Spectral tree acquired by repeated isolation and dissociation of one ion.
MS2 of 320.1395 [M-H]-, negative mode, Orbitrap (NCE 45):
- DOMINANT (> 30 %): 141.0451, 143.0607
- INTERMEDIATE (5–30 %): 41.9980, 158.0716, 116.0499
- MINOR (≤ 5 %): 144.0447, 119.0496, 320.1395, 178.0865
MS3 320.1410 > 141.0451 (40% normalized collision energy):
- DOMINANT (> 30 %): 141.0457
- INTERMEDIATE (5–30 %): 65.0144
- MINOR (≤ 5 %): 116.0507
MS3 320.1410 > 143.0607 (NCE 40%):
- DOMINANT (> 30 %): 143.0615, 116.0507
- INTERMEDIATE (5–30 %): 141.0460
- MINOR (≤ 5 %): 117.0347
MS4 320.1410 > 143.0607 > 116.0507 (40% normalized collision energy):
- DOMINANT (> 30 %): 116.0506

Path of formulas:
C19H18N3O2- -(C10H13NO2)-> C9H5N2-
C19H18N3O2- -(C10H11NO2)-> C9H7N2- -(CHN)-> C8H6N-
Formula:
C19H19N3O2
Assigned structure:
COc1ccc(CCC(=O)NN=Cc2c[nH]c3ccccc23)cc1
